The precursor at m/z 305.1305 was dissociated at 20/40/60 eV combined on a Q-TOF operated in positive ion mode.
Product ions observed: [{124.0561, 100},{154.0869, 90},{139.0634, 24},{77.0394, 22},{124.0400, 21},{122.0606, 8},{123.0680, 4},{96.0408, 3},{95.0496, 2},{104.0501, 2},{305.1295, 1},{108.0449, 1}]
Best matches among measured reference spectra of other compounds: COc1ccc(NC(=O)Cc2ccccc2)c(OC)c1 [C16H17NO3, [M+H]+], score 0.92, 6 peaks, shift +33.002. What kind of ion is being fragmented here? [M+H]+. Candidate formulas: C9H23ClFN4O2P (+0.3 ppm), C16H17FN2O3 (+3.0 ppm), C16H17F5 (-6.0 ppm), C16H20ClF3 (+8.7 ppm); 44 CHNOPSFCl formulas within 10 ppm. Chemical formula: C16H17FN2O3. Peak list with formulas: 124.0561 C7H7FN+; 123.0680 C7H9NO+; 122.0606 C7H8NO+. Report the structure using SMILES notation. COc1ccc(NC(=O)CNc2ccccc2F)c(OC)c1.
